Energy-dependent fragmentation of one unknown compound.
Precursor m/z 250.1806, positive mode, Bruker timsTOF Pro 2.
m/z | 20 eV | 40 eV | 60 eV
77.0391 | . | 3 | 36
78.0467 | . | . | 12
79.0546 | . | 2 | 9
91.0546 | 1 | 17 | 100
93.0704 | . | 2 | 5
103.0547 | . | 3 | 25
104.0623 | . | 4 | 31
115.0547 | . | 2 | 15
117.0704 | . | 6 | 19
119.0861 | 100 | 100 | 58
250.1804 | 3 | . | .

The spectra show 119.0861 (C9H11+) as the strongest signal at low energy, with 91.0546 (C7H7+) taking its place at high energy.
{"adduct": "[M+H]+", "formula": "C15H23NO2", "smiles": "Cc1ccc(CNCC2(O)CCOCC2)c(C)c1"}
